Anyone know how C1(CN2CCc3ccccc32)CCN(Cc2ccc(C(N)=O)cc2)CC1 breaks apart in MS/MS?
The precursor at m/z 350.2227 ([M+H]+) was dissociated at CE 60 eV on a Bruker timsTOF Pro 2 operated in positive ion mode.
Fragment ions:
+++ (30-100%) at m/z 106.066 [C7H8N+]	134.061 [C8H8NO+].
++ (5-30%) at m/z 132.082 [C9H10N+].
+ (0-5%) at m/z 77.039 [C6H5+]	117.058 [C8H7N+]	231.149 [C14H19N2O+].
